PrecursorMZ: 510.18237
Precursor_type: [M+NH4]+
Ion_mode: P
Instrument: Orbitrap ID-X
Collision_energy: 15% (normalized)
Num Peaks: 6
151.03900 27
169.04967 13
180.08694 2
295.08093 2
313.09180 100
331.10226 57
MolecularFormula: C20H28O14. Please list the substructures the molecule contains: ester; phenol; alcohol; methoxy; glycoside; benzene ring. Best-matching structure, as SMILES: COc1cc(C(=O)OCC2OC(OC3(CO)OC(CO)C(O)C3O)C(O)C(O)C2O)ccc1O. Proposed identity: 6-O-Vanilloylsucrose.
